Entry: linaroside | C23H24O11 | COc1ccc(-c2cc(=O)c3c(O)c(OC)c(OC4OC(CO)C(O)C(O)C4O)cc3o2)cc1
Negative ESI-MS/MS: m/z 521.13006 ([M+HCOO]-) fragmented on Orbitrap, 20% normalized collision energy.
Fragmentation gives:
# Strong, 30-100%
313.07062 [C17H13O6-]; 475.12390 [C23H23O11-]
# Weak, 0-5%
44.99765 [CHO2-]
